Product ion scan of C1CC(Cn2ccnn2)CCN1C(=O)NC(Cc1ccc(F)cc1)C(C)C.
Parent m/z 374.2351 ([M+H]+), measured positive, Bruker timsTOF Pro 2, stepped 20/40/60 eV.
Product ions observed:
98.096:999[C6H12N+] 167.130:710[C8H15N4+] 374.236:276[C20H29FN5O+] 97.040:202[C4H5N2O+] 193.109:142[C9H13N4O+] 109.045:137[C7H6F+] 165.103:133 305.203:78[C18H26FN2O+] 96.080:41[C6H10N+] 210.135:39[C9H16N5O+] 81.070:37[C6H9+] 139.123:35[C8H15N2+] 79.054:24[C6H7+] 69.070:21[C5H9+]
